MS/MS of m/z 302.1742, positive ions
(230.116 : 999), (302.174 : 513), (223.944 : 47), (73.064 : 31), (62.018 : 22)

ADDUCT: [M+H]+
FORMULA: C13H24ClN5O
FRAGMENTS: 230.116 C9H17ClN5+, 73.064 C4H9O+
CLASS: Triazines / Aminotriazines
SMILES: CCCCCCNc1nc(Cl)nc(NC(C)(C)CO)n1
INSTRUMENT: Orbitrap ID-X
COLLISION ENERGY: NCE 20%
